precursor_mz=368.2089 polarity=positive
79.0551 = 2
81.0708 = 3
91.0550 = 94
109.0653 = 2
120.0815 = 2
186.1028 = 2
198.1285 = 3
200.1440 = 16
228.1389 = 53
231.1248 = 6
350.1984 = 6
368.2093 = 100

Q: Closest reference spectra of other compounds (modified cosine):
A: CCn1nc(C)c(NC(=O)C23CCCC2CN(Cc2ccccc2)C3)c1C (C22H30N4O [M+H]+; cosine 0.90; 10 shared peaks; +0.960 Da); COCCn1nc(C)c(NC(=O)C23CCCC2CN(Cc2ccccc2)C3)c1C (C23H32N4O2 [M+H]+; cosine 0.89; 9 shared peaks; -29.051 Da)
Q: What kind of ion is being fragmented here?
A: [M+H]+
Q: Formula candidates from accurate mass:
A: C14H31Cl2N7 (-0.5 ppm), C12H27ClFN9O (+1.4 ppm), C20H25N5O2 (+2.2 ppm), C19H29NO6 (+5.8 ppm), C25H25N3 (-8.8 ppm); 34 CHNOPSFCl formulas within 10 ppm
Q: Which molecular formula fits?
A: C20H25N5O2
Q: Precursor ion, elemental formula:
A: C20H26N5O2+
Q: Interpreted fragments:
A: 350.1984 C20H24N5O+; 231.1248 C12H15N4O+; 228.1389 C15H18NO+; 200.1440 C14H18N+; 91.0550 C7H7+; 81.0708 C6H9+
Q: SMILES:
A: NC(=O)Cn1cc(NC(=O)C23CCCC2CN(Cc2ccccc2)C3)cn1
Q: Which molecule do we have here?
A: (3aS,6aS)-2-benzyl-N-[1-(carbamoylmethyl)-1H-pyrazol-4-yl]-octahydrocyclopenta[c]pyrrole-3a-carboxamide
Q: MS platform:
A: Bruker timsTOF Pro 2
Q: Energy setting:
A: 20/40/60 eV combined
Q: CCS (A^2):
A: 197.7
